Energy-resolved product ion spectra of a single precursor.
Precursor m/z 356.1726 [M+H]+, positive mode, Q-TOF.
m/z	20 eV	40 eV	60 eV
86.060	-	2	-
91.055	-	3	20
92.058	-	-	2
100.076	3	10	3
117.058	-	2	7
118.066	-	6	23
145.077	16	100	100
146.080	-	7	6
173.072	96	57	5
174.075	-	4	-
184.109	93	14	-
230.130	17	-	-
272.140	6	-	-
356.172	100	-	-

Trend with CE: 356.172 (C18H22N5O3+) dominant early, 145.077 (C9H9N2+) dominant late.
fragments: 230.130 C13H16N3O+; 184.109 C8H14N3O2+; 173.072 C10H9N2O+; 145.077 C9H9N2+; 100.076 C5H10NO+
formula: C18H21N5O3
smiles: C1(C)CN(C(=O)Cc2nn(C)c3ccccc23)CC(c2nnc(C)o2)O1
